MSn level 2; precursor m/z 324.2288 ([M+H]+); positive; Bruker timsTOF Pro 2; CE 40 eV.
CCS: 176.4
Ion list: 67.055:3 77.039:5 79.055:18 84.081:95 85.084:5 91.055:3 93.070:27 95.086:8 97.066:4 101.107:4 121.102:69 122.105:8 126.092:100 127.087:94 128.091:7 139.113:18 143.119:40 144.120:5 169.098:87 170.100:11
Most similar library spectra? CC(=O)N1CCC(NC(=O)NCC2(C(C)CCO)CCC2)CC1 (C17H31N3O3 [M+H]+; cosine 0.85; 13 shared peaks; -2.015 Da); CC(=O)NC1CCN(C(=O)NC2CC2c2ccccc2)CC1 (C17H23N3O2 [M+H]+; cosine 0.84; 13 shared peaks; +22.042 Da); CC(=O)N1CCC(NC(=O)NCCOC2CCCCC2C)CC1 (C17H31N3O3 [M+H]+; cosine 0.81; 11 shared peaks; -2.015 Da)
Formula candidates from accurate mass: C14H30FN3O4 (-1.6 ppm), C17H29N3O3 (+2.0 ppm), C17H29F4N (-6.5 ppm), C14H33N3O3S (-8.5 ppm), C15H28F3N3O (+9.5 ppm); 15 CHNOPSFCl formulas within 10 ppm
Identify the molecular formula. C17H29N3O3
Major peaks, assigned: 169.098 C8H13N2O2+; 127.087 C6H11N2O+; 126.092 C7H12NO+; 121.102 C9H13+; 84.081 C5H10N+
Diagnostic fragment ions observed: 84.081 = tetrahydropyridinium (piperidine type)
Present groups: amide; alcohol; urea; piperidine
What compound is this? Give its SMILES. CC(=O)N1CCC(NC(=O)NC2(CO)CC3CCC2CC3)CC1
Title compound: 3-(1-acetylpiperidin-4-yl)-1-[2-(hydroxymethyl)bicyclo[2.2.2]octan-2-yl]urea
